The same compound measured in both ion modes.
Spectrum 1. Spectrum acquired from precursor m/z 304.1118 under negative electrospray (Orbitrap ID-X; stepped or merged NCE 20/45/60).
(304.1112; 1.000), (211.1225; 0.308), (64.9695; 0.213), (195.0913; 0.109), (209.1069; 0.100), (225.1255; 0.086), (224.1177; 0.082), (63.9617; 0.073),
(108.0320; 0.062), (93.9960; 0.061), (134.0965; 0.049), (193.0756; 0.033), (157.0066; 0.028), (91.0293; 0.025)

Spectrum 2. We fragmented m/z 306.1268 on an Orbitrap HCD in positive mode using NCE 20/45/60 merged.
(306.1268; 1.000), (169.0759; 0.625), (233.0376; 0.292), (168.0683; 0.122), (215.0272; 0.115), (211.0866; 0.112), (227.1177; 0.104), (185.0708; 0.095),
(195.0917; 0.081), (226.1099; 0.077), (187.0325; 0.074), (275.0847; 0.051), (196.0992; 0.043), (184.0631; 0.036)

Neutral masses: 305.1191 from 304.1118 as [M-H]-; 305.1195 from 306.1268 as [M+H]+.
1. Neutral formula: C15H19N3O2S
2. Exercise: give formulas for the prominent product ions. from the [M-H]- precursor, 211.1225 C14H15N2-; 209.1069 C14H13N2-; 195.0913 C13H11N2-; 64.9695 HO2S-; 63.9617 O2S-
3. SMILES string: CNS(=O)(=O)c1cccnc1Nc1cccc(C(C)C)c1
